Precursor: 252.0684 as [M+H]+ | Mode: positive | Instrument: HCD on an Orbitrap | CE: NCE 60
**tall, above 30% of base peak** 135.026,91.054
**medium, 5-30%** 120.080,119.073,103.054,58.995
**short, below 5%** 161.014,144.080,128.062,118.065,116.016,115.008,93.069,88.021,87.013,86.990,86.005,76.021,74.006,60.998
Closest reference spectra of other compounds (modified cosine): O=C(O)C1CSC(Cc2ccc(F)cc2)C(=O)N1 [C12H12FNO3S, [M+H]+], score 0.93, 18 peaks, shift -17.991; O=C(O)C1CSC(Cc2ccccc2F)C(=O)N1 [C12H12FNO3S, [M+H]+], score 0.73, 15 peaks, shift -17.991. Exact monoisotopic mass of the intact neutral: 251.0616. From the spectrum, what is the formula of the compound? C12H13NO3S. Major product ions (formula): 135.026 C8H7S+; 120.080 C8H10N+; 103.054 C8H7+; 91.054 C7H7+; 58.995 C2H3S+. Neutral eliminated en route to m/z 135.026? C4H7NO3. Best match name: 6-benzyl-5-oxothiomorpholine-3-carboxylic acid. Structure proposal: O=C(O)C1CSC(Cc2ccccc2)C(=O)N1.
